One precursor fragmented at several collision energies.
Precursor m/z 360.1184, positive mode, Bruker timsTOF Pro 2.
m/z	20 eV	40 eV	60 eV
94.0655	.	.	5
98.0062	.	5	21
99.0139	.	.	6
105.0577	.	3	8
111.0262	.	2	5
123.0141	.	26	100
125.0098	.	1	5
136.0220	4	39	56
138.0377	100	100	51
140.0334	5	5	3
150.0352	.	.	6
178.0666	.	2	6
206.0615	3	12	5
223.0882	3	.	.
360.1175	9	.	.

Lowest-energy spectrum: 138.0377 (C7H8NS+) on top. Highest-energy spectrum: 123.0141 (C6H5NS+) on top.
Adduct: [M+H]+
Fragments: 206.0615 C11H9FNO2+; 138.0377 C7H8NS+; 136.0220 C7H6NS+; 123.0141 C6H5NS+; 98.0062 C4H4NS+
Formula: C18H18FN3O2S
Smiles: O=C(NC(c1nccs1)C1CC1)c1cc(N2CCCC2=O)ccc1F
